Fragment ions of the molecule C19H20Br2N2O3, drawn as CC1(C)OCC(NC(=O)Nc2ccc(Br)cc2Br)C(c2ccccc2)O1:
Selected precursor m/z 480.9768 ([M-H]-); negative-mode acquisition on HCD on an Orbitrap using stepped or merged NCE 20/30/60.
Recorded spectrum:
78.9184|82% Br-; 174.0555|13% C10H8NO2-; 247.8707|100% C6H4Br2N-; 480.9754|12% C19H19Br2N2O3-
